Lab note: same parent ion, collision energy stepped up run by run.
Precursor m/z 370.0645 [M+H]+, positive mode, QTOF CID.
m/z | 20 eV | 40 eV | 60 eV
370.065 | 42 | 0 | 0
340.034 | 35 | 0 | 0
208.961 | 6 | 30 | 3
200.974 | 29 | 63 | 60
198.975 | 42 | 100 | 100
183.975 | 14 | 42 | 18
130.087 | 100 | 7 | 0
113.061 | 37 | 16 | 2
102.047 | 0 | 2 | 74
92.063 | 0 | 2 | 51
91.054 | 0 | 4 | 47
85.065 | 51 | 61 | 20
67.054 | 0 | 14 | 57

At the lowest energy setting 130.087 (C6H12NO2+) is the base peak; at the highest, 198.975 (C8H8BrO+) is.
fragments: 208.961 C9H6BrO+, 198.975 C8H8BrO+, 183.975 C7H7BrN+, 130.087 C6H12NO2+, 113.061 C6H9O2+, 91.054 C7H7+, 85.065 C5H9O+, 67.054 C5H7+
formula: C16H20BrNO4
smiles: COC(=O)CC(NC(=O)C1CCOCC1)c1cccc(Br)c1
